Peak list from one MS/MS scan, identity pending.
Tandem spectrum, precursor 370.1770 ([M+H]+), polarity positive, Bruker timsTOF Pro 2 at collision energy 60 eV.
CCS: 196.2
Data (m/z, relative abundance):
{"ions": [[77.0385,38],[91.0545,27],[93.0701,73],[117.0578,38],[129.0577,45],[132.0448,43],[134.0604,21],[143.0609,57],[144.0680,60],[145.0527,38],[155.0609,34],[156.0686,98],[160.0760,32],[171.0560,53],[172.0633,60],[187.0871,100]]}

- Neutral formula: C20H23N3O4
- Candidate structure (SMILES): COc1ccc(-n2ccc(CNC(=O)C34CCC(C(=O)O)(CC3)C4)n2)cc1
